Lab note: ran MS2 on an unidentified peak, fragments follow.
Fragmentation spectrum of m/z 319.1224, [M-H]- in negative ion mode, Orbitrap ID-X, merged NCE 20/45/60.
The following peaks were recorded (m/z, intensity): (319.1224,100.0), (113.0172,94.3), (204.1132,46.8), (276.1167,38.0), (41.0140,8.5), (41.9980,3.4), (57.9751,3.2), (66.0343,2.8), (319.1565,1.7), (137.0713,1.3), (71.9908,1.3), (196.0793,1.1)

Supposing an [M-H]- ion, M works out to 319.1224 + 1.0073 = 320.1297 Da.
Of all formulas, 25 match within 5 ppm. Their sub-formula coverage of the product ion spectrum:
C10H20F4N4OS +0.9 ppm, 99%
C15H20N4O2S -3.2 ppm, 100%
C7H22ClFN8OS -4.1 ppm, 98%
Result: C15H20N4O2S explains the most MS/MS signal at -3.2 ppm, RDBE 8.
Breaking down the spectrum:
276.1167 C14H18N3OS-, loss of isocyanic acid (CHNO)
113.0172 C4H5N2S-, loss of C11H14N2O2
41.9980 CNO-, loss of C14H19N3OS; cyanate
For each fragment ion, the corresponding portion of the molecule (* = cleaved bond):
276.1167 *Cc1csc(NC(=O)C(CC(C)C)n2cccc2)n1
113.0172 *Cc1csc(N*)n1
Record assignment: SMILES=CC(C)CC(C(=O)Nc1nc(CC(N)=O)cs1)n1cccc1; formula=C15H20N4O2S
